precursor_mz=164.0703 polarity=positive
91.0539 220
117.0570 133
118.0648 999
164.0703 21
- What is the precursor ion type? [M+H]+
- Predicted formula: C9H9NO2
- Structure, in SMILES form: O=C(O)C1Cc2cccnc2C1
- Which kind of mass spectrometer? Orbitrap ID-X
- Which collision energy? NCE 60%
